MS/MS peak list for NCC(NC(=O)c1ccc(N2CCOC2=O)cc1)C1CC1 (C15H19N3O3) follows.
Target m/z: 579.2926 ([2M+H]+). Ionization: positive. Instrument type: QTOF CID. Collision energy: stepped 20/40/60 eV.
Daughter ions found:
{290.151, 100%} (C15H20N3O3+)|{273.123, 89%} (C15H17N2O3+)|{190.050, 69%} (C10H8NO3+)|{189.068, 7%}
